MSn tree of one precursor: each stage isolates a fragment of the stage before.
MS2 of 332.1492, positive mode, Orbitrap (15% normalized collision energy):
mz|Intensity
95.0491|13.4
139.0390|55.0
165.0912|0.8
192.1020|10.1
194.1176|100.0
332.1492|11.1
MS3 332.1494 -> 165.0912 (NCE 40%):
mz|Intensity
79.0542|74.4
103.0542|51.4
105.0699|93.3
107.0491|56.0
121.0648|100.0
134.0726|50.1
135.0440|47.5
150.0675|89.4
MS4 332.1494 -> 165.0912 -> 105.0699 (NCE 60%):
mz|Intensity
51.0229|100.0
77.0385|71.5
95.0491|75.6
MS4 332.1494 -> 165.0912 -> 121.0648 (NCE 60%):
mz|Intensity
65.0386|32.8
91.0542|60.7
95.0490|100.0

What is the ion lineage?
C18H22NO5+ -(C8H9NO3)-> C10H13O2+ -(C2H4O2)-> C8H9+
C18H22NO5+ -(C8H9NO3)-> C10H13O2+ -(C2H4O)-> C8H9O+
1. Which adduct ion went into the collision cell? [M+H]+
2. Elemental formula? C18H21NO5
3. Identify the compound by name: 5-[1-(6,7-dimethoxy-1,2,3,4-tetrahydroisoquinolin-2-yl)ethyl]furan-2-carboxylic acid
4. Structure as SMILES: COc1cc2c(cc1OC)CN(C(C)c1ccc(C(=O)O)o1)CC2
